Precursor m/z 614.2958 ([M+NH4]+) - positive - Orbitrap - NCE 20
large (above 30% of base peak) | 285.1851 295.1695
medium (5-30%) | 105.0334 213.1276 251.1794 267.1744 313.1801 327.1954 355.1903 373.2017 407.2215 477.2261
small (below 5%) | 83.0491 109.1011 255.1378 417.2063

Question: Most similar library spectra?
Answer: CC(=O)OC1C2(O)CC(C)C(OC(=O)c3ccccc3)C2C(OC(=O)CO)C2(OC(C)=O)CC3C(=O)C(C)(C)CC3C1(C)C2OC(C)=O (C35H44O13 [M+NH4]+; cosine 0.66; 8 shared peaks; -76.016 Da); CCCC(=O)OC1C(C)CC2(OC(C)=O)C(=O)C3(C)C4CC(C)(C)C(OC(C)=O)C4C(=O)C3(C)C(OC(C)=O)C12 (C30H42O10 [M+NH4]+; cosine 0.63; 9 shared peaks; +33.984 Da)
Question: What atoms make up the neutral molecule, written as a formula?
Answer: C33H40O10
Question: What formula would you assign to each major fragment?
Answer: 477.2261 C29H33O6+; 373.2017 C22H29O5+; 355.1903 C22H27O4+; 105.0334 C7H5O+
Question: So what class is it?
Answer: Prenol lipids / Diterpenoids
Question: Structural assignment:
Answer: CC(=O)OC1C(C)=CC(=O)C(OC(C)=O)C(C)(C)C=CC(C)C(=O)C2(OC(C)=O)CC(C)C(OC(=O)c3ccccc3)C12
